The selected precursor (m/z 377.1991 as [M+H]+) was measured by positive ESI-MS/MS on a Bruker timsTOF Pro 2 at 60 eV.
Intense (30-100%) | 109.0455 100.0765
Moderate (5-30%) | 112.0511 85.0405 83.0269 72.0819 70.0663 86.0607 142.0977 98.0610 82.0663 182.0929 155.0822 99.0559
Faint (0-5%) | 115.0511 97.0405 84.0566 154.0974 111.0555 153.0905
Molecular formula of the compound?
C19H25FN4O3
Suggested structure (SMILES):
CCC(Cc1ccc(F)cc1)NC(=O)N1CC(C)OC(c2nnc(C)o2)C1
